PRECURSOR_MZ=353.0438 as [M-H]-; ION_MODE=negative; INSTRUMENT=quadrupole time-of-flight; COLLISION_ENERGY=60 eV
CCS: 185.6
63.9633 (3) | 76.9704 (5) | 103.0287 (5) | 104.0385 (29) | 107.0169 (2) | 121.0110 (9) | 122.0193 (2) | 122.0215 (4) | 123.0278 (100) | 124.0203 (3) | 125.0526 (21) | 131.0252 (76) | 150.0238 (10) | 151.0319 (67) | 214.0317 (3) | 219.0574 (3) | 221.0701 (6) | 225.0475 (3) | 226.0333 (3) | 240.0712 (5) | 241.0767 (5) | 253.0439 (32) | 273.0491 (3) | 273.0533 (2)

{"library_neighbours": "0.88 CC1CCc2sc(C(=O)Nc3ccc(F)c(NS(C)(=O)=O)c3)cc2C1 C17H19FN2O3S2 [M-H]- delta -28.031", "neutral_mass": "354.0508", "formula": "C15H15FN2O3S2", "precursor_ion": "C15H14FN2O3S2-", "fragments": "151.0319 C7H4FN2O-; 131.0252 C7H3N2O-; 123.0278 C7H7S-", "smiles": "CS(=O)(=O)Nc1cc(NC(=O)c2cc3c(s2)CCC3)ccc1F", "name": "N-(4-fluoro-3-methanesulfonamidophenyl)-4H,5H,6H-cyclopenta[b]thiophene-2-carboxamide"}
